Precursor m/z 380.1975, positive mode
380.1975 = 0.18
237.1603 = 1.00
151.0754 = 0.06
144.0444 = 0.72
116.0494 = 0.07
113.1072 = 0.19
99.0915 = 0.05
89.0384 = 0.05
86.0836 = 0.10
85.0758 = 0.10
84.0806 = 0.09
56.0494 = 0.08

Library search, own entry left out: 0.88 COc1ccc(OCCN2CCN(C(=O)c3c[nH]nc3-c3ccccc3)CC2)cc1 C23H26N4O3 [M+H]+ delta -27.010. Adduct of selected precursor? [M+H]+. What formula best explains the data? C22H25N3O3. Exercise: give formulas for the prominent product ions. 237.1603 C13H21N2O2+; 144.0444 C9H6NO+; 113.1072 C6H13N2+; 86.0836 C4H10N2+; 85.0758 C4H9N2+. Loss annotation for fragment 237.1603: C9H5NO. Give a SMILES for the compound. COc1ccc(OCCN2CCN(C(=O)c3cc4ccccc4[nH]3)CC2)cc1. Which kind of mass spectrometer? Orbitrap ID-X. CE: NCE 20/30/60 merged.
